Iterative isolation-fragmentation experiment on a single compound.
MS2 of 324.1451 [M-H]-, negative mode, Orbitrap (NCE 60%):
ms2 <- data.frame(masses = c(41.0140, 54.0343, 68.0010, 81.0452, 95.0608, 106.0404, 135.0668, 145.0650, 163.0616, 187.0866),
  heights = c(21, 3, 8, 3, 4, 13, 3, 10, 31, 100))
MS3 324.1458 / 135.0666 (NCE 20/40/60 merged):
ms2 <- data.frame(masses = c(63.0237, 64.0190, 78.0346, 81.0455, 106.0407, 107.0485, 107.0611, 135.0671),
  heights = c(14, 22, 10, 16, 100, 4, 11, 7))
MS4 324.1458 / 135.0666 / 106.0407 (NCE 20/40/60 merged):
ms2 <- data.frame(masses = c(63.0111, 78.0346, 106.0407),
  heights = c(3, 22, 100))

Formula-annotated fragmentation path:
C17H18N5O2-, minus C11H11NO2 gives C6H7N4-, minus CH3N gives C5H4N3-
FORMULA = C17H19N5O2
SMILES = Cc1cc(-c2nnc(NC(=O)Cc3ccc(C)c(C)c3)o2)n(C)n1
